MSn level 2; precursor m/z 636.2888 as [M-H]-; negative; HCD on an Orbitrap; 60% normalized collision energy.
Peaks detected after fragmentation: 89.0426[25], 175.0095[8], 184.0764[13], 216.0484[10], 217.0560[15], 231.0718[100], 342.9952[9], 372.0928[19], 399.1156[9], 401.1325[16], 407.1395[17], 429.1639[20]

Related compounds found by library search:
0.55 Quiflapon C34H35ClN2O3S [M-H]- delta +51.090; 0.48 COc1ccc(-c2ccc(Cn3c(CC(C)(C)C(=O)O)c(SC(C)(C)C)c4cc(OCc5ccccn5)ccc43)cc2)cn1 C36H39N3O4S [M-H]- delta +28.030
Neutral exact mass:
637.2974
Candidate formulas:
C38H43N3O4S (-2.1 ppm), C31H48F4NO4PS (-2.7 ppm), C22H48FN7O9S2 (+3.4 ppm); 265 CHNOPSFCl formulas within 5 ppm
Predicted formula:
C38H43N3O4S
Assign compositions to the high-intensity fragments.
429.1639 C26H25N2O2S-; 89.0426 C4H9S-
What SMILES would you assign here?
CCOc1ccc(-c2ccc(Cn3c(CC(C)(C)C(=O)O)c(SC(C)(C)C)c4cc(OCc5ccc(C)cn5)ccc43)cc2)cn1
Best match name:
Fiboflapon
